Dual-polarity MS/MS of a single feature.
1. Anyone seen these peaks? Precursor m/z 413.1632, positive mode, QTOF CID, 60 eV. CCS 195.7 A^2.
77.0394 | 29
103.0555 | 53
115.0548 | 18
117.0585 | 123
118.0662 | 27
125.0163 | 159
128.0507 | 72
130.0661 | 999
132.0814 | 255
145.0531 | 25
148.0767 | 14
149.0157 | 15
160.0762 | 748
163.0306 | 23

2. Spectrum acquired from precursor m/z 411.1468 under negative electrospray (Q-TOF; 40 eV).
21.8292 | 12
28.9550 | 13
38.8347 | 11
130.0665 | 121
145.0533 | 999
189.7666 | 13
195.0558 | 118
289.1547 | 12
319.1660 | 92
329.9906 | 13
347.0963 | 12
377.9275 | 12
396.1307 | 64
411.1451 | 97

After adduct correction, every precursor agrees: 412.1559 from 413.1632 as [M+H]+; 412.1541 from 411.1468 as [M-H]-.
Q: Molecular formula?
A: C23H25ClN2O3
Q: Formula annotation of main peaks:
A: from the [M+H]+ precursor, 160.0762 C10H10NO+, 132.0814 C9H10N+, 130.0661 C9H8N+, 125.0163 C7H6Cl+, 117.0585 C8H7N+
Q: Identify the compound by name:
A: N-{[4-(4-chlorophenyl)oxan-4-yl]methyl}-2-(4-methoxy-1H-indol-3-yl)acetamide
Q: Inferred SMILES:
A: COc1cccc2[nH]cc(CC(=O)NCC3(c4ccc(Cl)cc4)CCOCC3)c12
